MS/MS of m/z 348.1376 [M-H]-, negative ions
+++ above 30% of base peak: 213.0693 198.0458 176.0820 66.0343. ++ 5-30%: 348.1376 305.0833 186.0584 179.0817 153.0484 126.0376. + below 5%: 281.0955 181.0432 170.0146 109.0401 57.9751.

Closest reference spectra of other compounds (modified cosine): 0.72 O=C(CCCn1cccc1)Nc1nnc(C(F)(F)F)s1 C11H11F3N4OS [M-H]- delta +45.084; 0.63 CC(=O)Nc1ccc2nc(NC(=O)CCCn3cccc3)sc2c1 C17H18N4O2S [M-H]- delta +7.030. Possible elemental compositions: C11H24N7O2PS (-0.3 ppm), C10H20FN9O2S (+1.2 ppm), C17H23N3O3S (-3.3 ppm); 32 CHNOPSFCl formulas within 5 ppm. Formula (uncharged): C17H23N3O3S. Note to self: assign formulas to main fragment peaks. 213.0693 C9H13N2O2S-, 198.0458 C8H10N2O2S-, 186.0584 C8H12NO2S-, 153.0484 C7H9N2S-, 66.0343 C4H4N-. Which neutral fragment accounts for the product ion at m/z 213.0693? C8H9NO. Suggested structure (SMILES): COC(=O)c1nc(NC(=O)CCCn2cccc2)sc1CC(C)C. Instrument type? Orbitrap ID-X. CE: NCE 45.
